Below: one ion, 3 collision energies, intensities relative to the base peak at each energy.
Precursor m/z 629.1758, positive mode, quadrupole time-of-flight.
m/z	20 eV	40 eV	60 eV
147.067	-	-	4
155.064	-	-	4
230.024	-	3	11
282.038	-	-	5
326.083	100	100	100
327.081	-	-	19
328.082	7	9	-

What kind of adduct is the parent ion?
[2M+Na]+
Identify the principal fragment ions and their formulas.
326.083 C16H17NNaO3S+; 230.024 C10H9NNaO2S+
Predicted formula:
C16H17NO3S
Suggested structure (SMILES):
O=S(=O)(NC1C=CC(CO)C1)c1cccc2ccccc12
